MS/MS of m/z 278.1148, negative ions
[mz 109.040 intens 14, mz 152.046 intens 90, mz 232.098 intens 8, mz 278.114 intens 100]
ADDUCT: [M-H]-
NEUTRAL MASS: 279.1219
CANDIDATE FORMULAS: C13H17N3O4 (+0.6 ppm), C8H18ClN7O2 (+3.7 ppm), C13H20ClF2NO (+6.9 ppm), C13H17F4NO (-9.1 ppm); 17 CHNOPSFCl formulas within 10 ppm
FORMULA: C13H17N3O4
RDBE: 7
SMILES: N(CC(C(=O)O)C1CCC1)C(=O)c1ccc(=O)n(C)n1
INSTRUMENT: Bruker timsTOF Pro 2
COLLISION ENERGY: stepped 20/40/60 eV
CCS: 181.6
